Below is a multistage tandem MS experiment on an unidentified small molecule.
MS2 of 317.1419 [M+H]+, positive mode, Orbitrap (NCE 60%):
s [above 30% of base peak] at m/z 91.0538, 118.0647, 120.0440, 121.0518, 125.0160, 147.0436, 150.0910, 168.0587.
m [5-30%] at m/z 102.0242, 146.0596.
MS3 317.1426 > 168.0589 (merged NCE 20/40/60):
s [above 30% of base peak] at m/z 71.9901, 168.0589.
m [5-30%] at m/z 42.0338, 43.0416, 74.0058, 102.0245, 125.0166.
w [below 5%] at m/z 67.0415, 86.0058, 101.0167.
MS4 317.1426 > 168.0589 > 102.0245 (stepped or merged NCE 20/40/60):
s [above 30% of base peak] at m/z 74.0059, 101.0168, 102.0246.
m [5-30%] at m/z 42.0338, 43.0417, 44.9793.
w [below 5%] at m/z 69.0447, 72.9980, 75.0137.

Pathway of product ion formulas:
C16H21N4OS+ -(C9H11NO)-> C7H10N3S+
{"formula": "C16H20N4OS", "smiles": "COc1ccccc1N1CCN(c2nnc(C3CC3)s2)CC1"}
